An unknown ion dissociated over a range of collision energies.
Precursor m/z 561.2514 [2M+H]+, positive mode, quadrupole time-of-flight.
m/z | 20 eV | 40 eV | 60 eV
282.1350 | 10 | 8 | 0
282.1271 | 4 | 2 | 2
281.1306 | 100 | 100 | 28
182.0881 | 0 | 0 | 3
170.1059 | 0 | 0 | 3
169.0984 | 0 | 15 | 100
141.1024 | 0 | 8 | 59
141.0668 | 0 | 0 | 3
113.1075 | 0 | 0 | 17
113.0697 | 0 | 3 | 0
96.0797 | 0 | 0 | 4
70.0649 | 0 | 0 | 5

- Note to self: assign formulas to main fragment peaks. 141.1024 C7H13N2O+, 113.1075 C6H13N2+
- State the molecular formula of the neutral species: C14H17FN2O3
- Identify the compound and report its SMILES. C1(=O)C(=O)N(CCOc2ccccc2F)CCN1CC
